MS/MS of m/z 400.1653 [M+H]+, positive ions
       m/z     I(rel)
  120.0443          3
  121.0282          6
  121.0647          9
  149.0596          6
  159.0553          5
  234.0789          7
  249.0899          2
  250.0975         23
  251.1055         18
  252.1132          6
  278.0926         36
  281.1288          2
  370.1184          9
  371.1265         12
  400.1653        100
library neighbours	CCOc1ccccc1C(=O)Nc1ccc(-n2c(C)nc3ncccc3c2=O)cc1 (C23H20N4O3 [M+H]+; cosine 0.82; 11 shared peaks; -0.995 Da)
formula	C24H21N3O3
fragments	371.1265 C22H17N3O3+, 370.1184 C22H16N3O3+, 278.0926 C16H12N3O2+, 252.1132 C15H14N3O+, 250.0975 C15H12N3O+, 234.0789 C15H10N2O+, 149.0596 C9H9O2+, 121.0647 C8H9O+
smiles	CCOc1ccccc1C(=O)Nc1cccc(-n2c(C)nc3ccccc3c2=O)c1
instrument	Orbitrap ID-X
collision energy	merged NCE 20/45/60
